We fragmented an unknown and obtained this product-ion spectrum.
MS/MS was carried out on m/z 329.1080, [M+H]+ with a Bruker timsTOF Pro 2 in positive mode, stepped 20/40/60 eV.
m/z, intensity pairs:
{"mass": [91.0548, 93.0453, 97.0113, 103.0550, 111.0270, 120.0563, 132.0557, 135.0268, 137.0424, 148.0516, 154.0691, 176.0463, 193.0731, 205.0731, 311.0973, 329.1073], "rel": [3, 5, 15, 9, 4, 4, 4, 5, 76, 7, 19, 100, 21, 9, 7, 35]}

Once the [M+H]+ adduct is accounted for, M = 329.1080 - 1.0073 = 328.1007 Da.
73 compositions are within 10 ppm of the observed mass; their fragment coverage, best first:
C16H16N4O2S +4.0 ppm, 98%
C13H17FN4O3S +0.6 ppm, 95%
C8H18ClFN8OS +3.2 ppm, 92%
Tie-break: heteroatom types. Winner C16H16N4O2S (+4.0 ppm, RDBE 11); runner-up C13H17FN4O3S needs more element kinds.
Explained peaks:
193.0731 C8H9N4O2+, loss of C8H8S
176.0463 C8H6N3O2+, loss of C8H11NS
154.0691 C8H12NS+, loss of C8H5N3O2
137.0424 C8H9S+, loss of C8H8N4O2
97.0113 C5H5S+, loss of C11H12N4O2
Proposed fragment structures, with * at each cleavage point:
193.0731 *N(*)C(=O)c1cnc2c(cnn2C)c1O
176.0463 *C(=O)c1cnc2c(cnn2C)c1O
154.0691 *N1CCCC1c1cccs1
137.0424 *CCCC(*)c1cccs1
Here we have 1-methyl-5-[2-(thiophen-2-yl)pyrrolidine-1-carbonyl]-1H-pyrazolo[3,4-b]pyridin-4-ol, C16H16N4O2S, whose SMILES is Cn1ncc2c(O)c(C(=O)N3CCCC3c3cccs3)cnc21.
